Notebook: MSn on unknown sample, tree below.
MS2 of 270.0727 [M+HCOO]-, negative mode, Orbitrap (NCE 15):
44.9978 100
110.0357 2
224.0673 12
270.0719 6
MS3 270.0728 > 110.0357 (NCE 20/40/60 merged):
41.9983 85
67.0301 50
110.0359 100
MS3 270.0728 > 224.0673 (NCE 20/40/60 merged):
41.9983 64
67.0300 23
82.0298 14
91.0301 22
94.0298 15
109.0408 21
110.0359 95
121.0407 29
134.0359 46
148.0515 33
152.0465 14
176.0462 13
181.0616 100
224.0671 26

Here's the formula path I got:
C10H12N3O6- -(C6H8O5)-> C4H4N3O-
C10H12N3O6- -(CH2O2)-> C9H10N3O4-
{"formula": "C9H11N3O4", "class": "Organic oxygen compounds > Organooxygen compounds > Ethers", "smiles": "N=c1ccn2c(n1)OC1C(O)C(CO)OC12", "name": "Ancitabine"}
